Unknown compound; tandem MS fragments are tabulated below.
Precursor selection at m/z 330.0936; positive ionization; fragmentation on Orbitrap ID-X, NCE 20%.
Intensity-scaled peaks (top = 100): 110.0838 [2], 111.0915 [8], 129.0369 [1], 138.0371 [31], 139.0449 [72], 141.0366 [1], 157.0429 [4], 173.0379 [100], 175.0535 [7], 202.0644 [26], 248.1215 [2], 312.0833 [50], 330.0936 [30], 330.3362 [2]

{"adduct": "[M+H]+", "neutral_losses": "H2O (water) to 312.0833", "formula": "C13H19N3O3S2", "smiles": "Cc1nn(C)c(C)c1S(=O)(=O)NCC(C)(O)c1cccs1"}
